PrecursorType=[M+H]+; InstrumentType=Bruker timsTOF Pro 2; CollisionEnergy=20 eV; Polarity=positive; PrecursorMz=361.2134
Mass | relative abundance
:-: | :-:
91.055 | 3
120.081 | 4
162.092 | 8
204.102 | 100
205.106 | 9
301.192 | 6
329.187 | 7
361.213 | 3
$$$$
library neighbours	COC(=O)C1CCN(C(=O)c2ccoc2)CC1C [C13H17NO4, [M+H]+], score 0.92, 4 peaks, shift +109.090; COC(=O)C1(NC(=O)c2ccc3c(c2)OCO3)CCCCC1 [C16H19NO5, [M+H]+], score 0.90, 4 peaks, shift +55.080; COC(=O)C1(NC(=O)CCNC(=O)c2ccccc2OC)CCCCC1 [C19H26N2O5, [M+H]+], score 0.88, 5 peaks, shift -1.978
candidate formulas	C13H25F5N6 (+0.1 ppm), C20H28N2O4 (+3.4 ppm), C20H31ClF2O (+8.3 ppm); 40 CHNOPSFCl formulas within 10 ppm
formula	C20H28N2O4
rdbe	8
smiles	c1ccc(CN(CCC(=O)NC2(C(=O)OC)CCCCC2)C(C)=O)cc1
